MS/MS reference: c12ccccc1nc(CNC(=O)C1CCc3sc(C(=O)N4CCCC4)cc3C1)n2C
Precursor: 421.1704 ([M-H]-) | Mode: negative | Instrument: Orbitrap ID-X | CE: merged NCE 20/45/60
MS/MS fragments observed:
msms <- data.frame(mzs = c(102.0342, 131.0609, 135.0269, 163.0218, 212.0617, 228.0579, 234.0956, 242.0736, 276.0941, 421.1709),
  intensities = c(6, 58, 24, 20, 6, 7, 100, 8, 13, 96),
  label = c("C7H4N-", "C8H7N2-", "C8H7S-", "C9H7OS-", NA, NA, "C13H16NOS-", NA, "C14H16N2O2S-", "C23H25N4O2S-"))
